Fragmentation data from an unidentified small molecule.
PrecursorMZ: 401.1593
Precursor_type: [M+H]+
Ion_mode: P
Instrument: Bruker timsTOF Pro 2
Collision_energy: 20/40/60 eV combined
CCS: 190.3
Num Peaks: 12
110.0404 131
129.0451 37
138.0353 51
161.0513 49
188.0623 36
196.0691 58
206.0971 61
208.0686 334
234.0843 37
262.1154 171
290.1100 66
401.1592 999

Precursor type [M+H]+; M(neutral) = 401.1593 - 1.0073 = 400.1520 Da.
With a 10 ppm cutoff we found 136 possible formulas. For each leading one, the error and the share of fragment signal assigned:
C16H17FN10O2 +0.1 ppm, 100%
C18H20F4N4O2 -0.5 ppm, 100%
C23H23ClF2N2 +0.6 ppm, 100%
C21H19F3N4O +2.3 ppm, 100%
C13H18F2N10O3 -2.8 ppm, 100%
Although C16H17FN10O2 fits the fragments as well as C21H19F3N4O does, the formula is C21H19F3N4O (+2.3 ppm, RDBE 13).
Diagnostic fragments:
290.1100 C15H14F2N3O+, loss of C6H6FN
262.1154 C14H14F2N3+, loss of C7H6FNO
208.0686 C10H8F2N3+, loss of C11H12FNO
206.0971 C12H13FNO+, loss of C9H7F2N3
110.0404 C6H5FN+, loss of C15H15F2N3O
Suggested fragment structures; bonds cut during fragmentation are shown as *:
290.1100 *C(=O)C1CCN(c2nc(C(F)F)nc3ccccc23)CC1
262.1154 *C1CCN(c2nc(C(F)F)nc3ccccc23)CC1
206.0971 *CCC(CC*)C(=O)Nc1ccc(F)cc1
110.0404 *Nc1ccc(F)cc1
Output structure O=C(Nc1ccc(F)cc1)C1CCN(c2nc(C(F)F)nc3ccccc23)CC1, formula C21H19F3N4O.
